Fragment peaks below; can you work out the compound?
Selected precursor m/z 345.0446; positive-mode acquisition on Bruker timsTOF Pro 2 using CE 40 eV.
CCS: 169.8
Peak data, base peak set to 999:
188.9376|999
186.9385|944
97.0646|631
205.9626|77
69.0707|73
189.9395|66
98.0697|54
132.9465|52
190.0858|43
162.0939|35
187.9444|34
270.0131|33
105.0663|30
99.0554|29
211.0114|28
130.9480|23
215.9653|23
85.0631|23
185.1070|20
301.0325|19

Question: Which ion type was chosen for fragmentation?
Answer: [M+H]+
Question: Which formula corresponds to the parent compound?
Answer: C13H17BrN2O4
Question: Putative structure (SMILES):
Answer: Cc1cc(Br)oc1C(=O)NCC1(C(N)=O)CCOCC1
Question: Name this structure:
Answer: 4-{[(5-bromo-3-methylfuran-2-yl)formamido]methyl}oxane-4-carboxamide
